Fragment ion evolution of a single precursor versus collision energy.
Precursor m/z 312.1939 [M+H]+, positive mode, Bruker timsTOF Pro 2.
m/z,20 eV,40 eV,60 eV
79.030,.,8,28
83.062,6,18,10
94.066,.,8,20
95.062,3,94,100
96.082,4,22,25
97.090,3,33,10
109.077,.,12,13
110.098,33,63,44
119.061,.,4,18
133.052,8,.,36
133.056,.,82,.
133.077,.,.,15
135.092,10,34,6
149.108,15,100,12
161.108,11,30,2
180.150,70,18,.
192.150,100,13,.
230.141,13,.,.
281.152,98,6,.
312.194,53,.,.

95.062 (C5H7N2+) becomes the base peak at high energy, while 192.150 (C11H18N3+) holds that role at low energy.
{"fragments": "281.152 C15H17N6+, 230.141 C12H16N5+, 192.150 C11H18N3+, 180.150 C10H18N3+, 161.108 C10H13N2+, 149.108 C9H13N2+, 135.092 C8H11N2+, 133.077 C8H9N2+", "formula": "C16H21N7", "smiles": "CN1CCCC(CNc2nccnc2C#N)C1c1ccnn1C"}
